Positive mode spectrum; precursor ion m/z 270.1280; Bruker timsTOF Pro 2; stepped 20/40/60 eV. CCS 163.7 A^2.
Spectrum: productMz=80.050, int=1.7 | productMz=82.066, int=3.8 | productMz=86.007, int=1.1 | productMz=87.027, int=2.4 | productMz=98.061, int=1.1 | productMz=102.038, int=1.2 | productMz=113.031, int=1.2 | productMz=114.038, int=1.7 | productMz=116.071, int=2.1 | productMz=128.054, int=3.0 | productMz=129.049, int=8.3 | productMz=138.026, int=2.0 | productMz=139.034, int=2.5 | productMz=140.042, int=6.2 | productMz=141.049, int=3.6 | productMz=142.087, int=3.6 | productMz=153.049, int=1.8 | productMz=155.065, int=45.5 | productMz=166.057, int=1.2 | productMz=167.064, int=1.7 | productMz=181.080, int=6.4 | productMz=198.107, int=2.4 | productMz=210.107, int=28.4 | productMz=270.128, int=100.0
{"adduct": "[M+H]+", "formula": "C12H19N3O2S", "smiles": "CCc1cnc(N2CCN(CCC(=O)O)CC2)s1"}
